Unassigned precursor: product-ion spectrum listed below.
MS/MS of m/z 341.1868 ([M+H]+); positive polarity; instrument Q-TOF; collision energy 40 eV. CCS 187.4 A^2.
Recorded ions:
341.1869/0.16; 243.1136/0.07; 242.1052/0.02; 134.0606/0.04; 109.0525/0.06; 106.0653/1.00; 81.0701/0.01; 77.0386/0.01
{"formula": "C20H24N2O3", "smiles": "O=C(CCc1ccncc1)Nc1ccc(OCC2CCOCC2)cc1"}
